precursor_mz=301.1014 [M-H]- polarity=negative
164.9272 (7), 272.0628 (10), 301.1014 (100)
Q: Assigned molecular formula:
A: C16H18N2O2S
Q: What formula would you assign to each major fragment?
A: 272.0628 C14H12N2O2S-
Q: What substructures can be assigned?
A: amide; benzene ring; thiazole
Q: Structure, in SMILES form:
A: CCOc1ccc(-c2nc(NC(=O)C3CC3)sc2C)cc1
Q: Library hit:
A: N-[4-(4-ethoxyphenyl)-5-methyl-1,3-thiazol-2-yl]cyclopropanecarboxamide
Q: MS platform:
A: Orbitrap ID-X
Q: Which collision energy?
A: 20% (normalized)
